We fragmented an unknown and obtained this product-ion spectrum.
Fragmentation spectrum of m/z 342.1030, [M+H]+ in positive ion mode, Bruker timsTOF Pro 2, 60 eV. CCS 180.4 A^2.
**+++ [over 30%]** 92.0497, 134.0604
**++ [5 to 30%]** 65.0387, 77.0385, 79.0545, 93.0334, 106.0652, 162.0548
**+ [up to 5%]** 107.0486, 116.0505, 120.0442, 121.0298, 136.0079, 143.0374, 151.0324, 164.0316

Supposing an [M+H]+ ion, M works out to 342.1030 - 1.0073 = 341.0957 Da.
Taking C16H15N5O2S from the 79 candidates at 10 ppm (+3.2 ppm error, RDBE 12).
Product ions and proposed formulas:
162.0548 C9H8NO2+, loss of C7H8N4S
134.0604 C8H8NO+, loss of C8H8N4OS
106.0652 C7H8N+, loss of C9H8N4O2S
92.0497 C6H6N+, loss of C10H10N4O2S
79.0545 C6H7+, loss of C10H9N5O2S
77.0385 C6H5+, loss of C10H11N5O2S; phenyl
Bond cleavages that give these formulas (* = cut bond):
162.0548 *C(=O)c1cccc(NC(C)=O)c1
134.0604 *c1cccc(NC(C)=O)c1
92.0497 *Nc1cccc(*)c1
79.0545 *c1cccc(*)c1
Our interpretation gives 3-acetamido-N-[5-(3-methylthiophen-2-yl)-4H-1,2,4-triazol-3-yl]benzamide (C16H15N5O2S): CC(=O)Nc1cccc(C(=O)Nc2nnc(-c3sccc3C)[nH]2)c1
Remember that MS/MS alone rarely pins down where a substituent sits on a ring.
